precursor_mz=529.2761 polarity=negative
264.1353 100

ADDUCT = [2M-H]-
NEUTRAL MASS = 265.1426
FORMULA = C13H19N3O3
FRAGMENTS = 264.1353 C13H18N3O3-
INSTRUMENT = Bruker timsTOF Pro 2
COLLISION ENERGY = 20/40/60 eV combined
CCS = 212.9
